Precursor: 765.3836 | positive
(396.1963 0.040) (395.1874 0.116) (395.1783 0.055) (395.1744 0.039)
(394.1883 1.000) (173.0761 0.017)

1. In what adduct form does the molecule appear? [2M+Na]+
2. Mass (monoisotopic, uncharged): 371.1957
3. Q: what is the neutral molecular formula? C19H25N5O3
4. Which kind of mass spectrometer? Bruker timsTOF Pro 2
5. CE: 60 eV
6. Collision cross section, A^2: 267.8
